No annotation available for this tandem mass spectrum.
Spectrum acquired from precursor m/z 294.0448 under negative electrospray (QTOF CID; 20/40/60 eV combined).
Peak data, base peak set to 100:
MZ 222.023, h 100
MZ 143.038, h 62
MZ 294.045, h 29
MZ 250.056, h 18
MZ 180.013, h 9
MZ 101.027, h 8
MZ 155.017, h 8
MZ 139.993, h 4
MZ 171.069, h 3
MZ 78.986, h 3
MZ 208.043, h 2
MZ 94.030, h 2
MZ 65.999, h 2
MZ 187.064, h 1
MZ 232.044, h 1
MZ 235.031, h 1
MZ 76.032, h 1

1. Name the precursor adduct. [M-H]-
2. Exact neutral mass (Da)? 295.0514
3. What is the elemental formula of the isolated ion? C13H12NO5S-
4. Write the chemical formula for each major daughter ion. 250.056 C12H12NO3S-, 222.023 C10H8NO3S-, 180.013 C8H6NO2S-
5. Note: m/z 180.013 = C8H6NO2S-
6. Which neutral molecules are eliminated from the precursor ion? CO2 (carbon dioxide) to 250.056
7. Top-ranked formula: C13H13NO5S
8. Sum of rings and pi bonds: 8
9. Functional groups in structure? carboxylic acid; benzene ring
10. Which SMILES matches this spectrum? O=S(C)(=O)c1ccc(-c2cnc(CCC(=O)O)o2)cc1
